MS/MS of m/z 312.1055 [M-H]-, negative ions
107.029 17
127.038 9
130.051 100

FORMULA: C15H17F2NO4
PRECURSOR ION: C15H16F2NO4-
SMILES: O=C(O)C1CN(C(=O)CCCc2ccc(F)c(F)c2)CCO1
INSTRUMENT: Bruker timsTOF Pro 2
COLLISION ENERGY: 60 eV
CCS: 167.4
